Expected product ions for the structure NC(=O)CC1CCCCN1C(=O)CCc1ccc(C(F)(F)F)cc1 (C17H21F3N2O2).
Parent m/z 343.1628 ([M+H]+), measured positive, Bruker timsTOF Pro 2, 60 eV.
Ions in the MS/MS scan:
mz,intensity,formula
84.081,100,C5H10N+
133.046,29,
153.052,20,
173.058,11,C9H8F3+
159.043,4,C8H6F3+
126.092,3,C7H12NO+
CCS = 171.1
